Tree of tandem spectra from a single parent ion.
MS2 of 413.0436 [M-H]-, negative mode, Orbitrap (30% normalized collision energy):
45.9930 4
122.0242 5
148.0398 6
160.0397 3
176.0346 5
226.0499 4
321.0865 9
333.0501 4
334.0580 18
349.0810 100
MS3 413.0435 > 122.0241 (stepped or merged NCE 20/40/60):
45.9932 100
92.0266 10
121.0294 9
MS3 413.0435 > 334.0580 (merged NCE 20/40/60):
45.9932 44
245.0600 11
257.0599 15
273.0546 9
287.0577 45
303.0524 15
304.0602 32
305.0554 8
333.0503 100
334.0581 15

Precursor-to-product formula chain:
C19H13N2O7S- -(C13H9NO5S)-> C6H4NO2-
C19H13N2O7S- -(CH3O2S)-> C18H10N2O5-
{"formula": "C19H14N2O7S", "smiles": "O=C1C(=Cc2ccc([N+](=O)[O-])cc2)CS(=O)(=O)CC1=Cc1ccc([N+](=O)[O-])cc1"}
